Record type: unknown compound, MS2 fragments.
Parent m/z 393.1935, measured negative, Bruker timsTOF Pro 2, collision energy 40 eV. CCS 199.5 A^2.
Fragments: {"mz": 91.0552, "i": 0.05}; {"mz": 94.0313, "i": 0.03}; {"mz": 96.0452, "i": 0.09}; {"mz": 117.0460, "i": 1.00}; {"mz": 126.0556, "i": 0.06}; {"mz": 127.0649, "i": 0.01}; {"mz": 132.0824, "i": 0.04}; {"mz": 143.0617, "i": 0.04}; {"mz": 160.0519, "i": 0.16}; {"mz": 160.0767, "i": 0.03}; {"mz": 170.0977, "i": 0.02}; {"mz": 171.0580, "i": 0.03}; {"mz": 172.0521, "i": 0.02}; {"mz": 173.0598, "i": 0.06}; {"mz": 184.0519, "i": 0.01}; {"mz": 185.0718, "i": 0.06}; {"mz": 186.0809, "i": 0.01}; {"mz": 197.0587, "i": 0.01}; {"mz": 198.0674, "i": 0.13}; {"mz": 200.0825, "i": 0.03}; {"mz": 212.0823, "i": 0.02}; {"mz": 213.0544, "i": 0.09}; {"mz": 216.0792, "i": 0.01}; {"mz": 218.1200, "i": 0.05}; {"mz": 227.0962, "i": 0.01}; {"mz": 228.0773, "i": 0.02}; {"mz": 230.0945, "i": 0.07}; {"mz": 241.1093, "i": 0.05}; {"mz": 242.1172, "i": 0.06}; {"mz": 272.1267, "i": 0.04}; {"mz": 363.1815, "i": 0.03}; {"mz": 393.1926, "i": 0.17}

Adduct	[M-H]-
Formula	C22H26N4O3
Smiles	Cc1ncc(C(=O)NCC2(CO)COCC(C)N2Cc2ccccc2)cc1C#N
